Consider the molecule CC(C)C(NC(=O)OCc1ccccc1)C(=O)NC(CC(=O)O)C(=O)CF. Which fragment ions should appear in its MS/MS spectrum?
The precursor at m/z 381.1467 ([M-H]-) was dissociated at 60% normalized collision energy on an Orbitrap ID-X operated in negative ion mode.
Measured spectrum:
**s (>30%)** 41.998, 141.067
**m (5-30%)** 96.045, 98.012, 123.032, 166.038, 167.082
**w (<5%)** 112.040
